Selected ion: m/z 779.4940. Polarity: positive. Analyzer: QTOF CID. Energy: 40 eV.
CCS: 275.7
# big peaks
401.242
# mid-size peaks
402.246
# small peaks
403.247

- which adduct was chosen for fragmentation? [2M+Na]+
- What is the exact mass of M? 378.2519
- Molecular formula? C21H34N2O4
